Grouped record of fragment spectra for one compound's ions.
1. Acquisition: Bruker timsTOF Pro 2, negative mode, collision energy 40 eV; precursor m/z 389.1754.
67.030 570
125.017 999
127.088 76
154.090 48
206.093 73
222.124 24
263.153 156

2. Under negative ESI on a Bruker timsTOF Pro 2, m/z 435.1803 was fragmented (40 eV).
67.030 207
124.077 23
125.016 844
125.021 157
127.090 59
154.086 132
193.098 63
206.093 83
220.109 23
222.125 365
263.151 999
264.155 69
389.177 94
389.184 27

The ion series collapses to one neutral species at 390.1827 from 389.1754 as [M-H]-, 390.1821 from 435.1803 as [M+HCOO]-.
{"formula": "C20H27ClN4O2", "fragments": "from the [M+HCOO]- precursor, 389.177 C20H26ClN4O2-, 263.151 C13H19N4O2-, 222.125 C11H16N3O2-, 125.016 C7H6Cl-, 67.030 C3H3N2-", "smiles": "CCN(CC(=O)NC1CC(Cn2cccn2)CC1O)Cc1ccc(Cl)cc1"}
